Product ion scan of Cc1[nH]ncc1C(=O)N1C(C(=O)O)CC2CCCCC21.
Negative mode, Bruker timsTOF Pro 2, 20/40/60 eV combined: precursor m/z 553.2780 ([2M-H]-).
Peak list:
strong (>30%): 168.103 [C9H14NO2-] 276.136 [C14H18N3O3-]
medium (5-30%): 232.145 [C13H18N3O-]
weak (<5%): 258.124 [C14H16N3O2-]
